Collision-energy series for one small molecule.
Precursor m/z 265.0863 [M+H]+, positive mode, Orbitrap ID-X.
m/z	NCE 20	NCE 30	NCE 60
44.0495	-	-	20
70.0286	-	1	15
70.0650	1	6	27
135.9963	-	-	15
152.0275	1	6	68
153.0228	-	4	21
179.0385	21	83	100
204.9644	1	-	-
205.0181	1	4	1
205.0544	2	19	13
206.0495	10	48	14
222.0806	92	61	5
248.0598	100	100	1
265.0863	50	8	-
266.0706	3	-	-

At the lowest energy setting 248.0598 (C10H10N5OS+) is the base peak; at the highest, 179.0385 (C7H7N4S+) is.
Fragments: 248.0598 C10H10N5OS+; 222.0806 C9H12N5S+; 206.0495 C8H8N5S+; 205.0544 C9H9N4S+; 179.0385 C7H7N4S+; 153.0228 C5H5N4S+; 135.9963 C5H2N3S+; 70.0650 C4H8N+
Formula: C10H12N6OS
Smiles: NC(=O)N1CCN(c2ncnc3scnc23)CC1
